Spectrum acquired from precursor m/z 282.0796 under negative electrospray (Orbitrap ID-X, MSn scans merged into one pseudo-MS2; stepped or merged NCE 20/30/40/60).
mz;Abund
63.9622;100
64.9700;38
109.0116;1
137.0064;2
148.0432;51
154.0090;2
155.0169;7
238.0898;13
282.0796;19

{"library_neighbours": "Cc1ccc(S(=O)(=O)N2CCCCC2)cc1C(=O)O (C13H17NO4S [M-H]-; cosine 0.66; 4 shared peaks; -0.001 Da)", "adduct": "[M-H]-", "formula": "C13H17NO4S", "fragments": "148.0432 C5H10NO2S-, 64.9700 HO2S-, 63.9622 O2S-", "smiles": "Cc1ccc(C(=O)O)cc1S(=O)(=O)N1CCCCC1"}
